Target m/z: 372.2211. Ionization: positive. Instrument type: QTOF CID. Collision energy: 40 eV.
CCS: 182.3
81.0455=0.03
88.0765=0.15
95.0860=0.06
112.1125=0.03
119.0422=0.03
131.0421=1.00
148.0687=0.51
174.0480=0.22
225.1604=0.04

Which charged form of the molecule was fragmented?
[M+H]+
Monoisotopic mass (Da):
371.2133
Write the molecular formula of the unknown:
C17H27F2N5O2
Annotation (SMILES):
O=C(NCc1nccn1C(F)F)NCC1(N2CCOCC2)CCCCC1
Name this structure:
3-{[1-(difluoromethyl)-1H-imidazol-2-yl]methyl}-1-{[1-(morpholin-4-yl)cyclohexyl]methyl}urea
